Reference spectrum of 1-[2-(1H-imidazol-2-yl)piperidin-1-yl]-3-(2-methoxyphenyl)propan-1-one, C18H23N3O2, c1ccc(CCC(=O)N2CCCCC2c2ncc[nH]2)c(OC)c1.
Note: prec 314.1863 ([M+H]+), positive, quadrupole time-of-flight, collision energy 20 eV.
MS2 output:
abundant: m/z 84.082 [C5H10N+]	152.119 [C8H14N3+]	314.187 [C18H24N3O2+]
less abundant: m/z 69.046 [C3H5N2+]	121.066 [C8H9O+]	135.092 [C8H11N2+]
low abundance: m/z 83.061 [C4H7N2+]
CCS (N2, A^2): 169.0
